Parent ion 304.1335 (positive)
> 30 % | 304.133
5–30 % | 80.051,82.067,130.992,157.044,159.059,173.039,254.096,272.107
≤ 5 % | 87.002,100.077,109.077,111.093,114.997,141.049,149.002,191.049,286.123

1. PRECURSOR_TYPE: [M+H]+
2. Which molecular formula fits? C12H21N3O4S
3. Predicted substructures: alcohol, methoxy, sulfonamide, pyrrolidine, imidazole
4. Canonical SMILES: COC1CC(CO)N(S(=O)(=O)c2cn(C(C)C)cn2)C1
5. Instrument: Bruker timsTOF Pro 2
6. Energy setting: 20/40/60 eV combined
